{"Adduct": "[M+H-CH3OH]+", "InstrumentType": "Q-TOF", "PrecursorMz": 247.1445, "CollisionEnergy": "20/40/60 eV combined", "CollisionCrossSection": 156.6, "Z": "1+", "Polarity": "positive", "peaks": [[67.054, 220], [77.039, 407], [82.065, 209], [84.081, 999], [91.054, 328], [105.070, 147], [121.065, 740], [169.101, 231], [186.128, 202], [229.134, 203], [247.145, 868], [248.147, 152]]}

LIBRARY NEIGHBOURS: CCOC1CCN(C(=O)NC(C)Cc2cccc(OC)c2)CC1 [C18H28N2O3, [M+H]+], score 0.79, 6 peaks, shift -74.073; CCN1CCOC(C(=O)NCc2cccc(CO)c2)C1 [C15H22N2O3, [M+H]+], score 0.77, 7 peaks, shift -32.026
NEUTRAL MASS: 278.1630
CANDIDATE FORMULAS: C15H22N2O3 (+1.4 ppm), C12H23FN2O4 (-2.7 ppm), C9H23N6O2P (+5.1 ppm); 12 CHNOPSFCl formulas within 10 ppm
FORMULA: C15H22N2O3
FRAGMENTS: 121.065 C8H9O+, 91.054 C7H7+, 84.081 C5H10N+, 77.039 C6H5+, 67.054 C5H7+
DIAGNOSTIC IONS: 91.054 = benzyl/tropylium, 77.039 = phenyl
GROUPS: alcohol; methoxy; urea; benzene ring
SMILES: COC1(CNC(=O)NCc2cccc(CO)c2)CCC1
